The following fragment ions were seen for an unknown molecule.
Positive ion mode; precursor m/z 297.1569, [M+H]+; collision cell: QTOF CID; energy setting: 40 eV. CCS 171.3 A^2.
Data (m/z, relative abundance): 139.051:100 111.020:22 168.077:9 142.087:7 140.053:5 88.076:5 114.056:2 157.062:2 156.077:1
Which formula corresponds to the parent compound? C13H20N4O4. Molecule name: 5-ethoxy-N-[3-(morpholin-4-yl)-3-oxopropyl]-1H-pyrazole-3-carboxamide. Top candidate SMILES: CCOc1cc(C(=O)NCCC(=O)N2CCOCC2)n[nH]1.
